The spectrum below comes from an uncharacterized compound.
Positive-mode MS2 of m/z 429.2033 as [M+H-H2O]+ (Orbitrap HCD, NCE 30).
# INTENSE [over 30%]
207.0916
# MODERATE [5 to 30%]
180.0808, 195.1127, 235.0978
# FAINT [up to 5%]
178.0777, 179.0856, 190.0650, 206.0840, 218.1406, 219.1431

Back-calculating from [M+H-H2O]+, 429.2033 + 17.0033 yields a neutral mass of 446.2066 Da.
Searched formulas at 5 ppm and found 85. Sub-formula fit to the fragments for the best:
C24H26N6O3 -0.1 ppm, 96%
C24H34N2O2S2 +0.9 ppm, 77%
C19H27ClN10O +1.8 ppm, 87%
C11H28ClF5N10O +2.2 ppm, 77%
C18H27N10O2P +2.2 ppm, 89%
The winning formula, C24H26N6O3, shows a -0.1 ppm deviation and RDBE 15.
Product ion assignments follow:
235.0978 C14H11N4+, loss of C10H14N2O2
207.0916 C14H11N2+, loss of C10H14N4O2
195.1127 C10H15N2O2+, loss of C14H10N4
Fragment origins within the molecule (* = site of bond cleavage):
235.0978 *Cc1ccc(-c2ccccc2-c2nn[nH]n2)cc1
What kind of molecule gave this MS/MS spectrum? Benzene and substituted derivatives / Biphenyls and derivatives
So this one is Olmesartan, C24H26N6O3, with SMILES CCCc1nc(C(C)(C)O)c(C(=O)O)n1Cc1ccc(-c2ccccc2-c2nn[nH]n2)cc1.
